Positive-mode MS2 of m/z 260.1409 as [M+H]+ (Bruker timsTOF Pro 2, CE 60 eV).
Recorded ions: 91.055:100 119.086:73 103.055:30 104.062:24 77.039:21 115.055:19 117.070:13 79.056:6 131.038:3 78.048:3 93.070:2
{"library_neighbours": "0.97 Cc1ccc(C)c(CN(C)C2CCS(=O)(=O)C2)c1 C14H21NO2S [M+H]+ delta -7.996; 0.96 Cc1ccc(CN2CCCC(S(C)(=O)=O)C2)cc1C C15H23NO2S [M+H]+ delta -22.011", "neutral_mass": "259.1321", "formula": "C14H17N3O2", "fragments": "119.086 C9H11+; 117.070 C9H9+; 115.055 C9H7+; 104.062 C8H8+; 103.055 C8H7+; 91.055 C7H7+; 77.039 C6H5+", "rdbe": "8", "smiles": "Cc1noc(C(=O)N(C)Cc2c(C)cccc2C)n1"}
